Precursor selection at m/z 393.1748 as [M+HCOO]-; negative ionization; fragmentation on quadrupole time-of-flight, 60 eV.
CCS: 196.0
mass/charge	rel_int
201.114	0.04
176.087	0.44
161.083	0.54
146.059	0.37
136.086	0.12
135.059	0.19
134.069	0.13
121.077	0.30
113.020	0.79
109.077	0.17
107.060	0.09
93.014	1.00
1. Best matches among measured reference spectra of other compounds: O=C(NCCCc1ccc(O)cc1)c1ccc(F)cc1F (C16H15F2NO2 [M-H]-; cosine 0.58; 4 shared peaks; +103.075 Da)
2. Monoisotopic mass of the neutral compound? 348.1762
3. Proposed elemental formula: C18H22F2N4O
4. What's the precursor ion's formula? C19H23F2N4O3-
5. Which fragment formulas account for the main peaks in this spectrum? 176.087 C11H11FN-; 161.083 C8H9N4-; 136.086 C7H10N3-; 121.077 C7H9N2-; 113.020 C6H3F2-; 109.077 C6H9N2-; 107.060 C6H7N2-; 93.014 C6H2F-
6. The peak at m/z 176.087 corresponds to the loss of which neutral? C8H12FN3O3
7. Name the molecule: 1-[1-(2,4-difluorophenyl)-2-methylpropyl]-3-[(2,6-dimethylpyrimidin-4-yl)methyl]urea
8. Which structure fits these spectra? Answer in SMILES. Cc1cc(CNC(=O)NC(c2ccc(F)cc2F)C(C)C)nc(C)n1
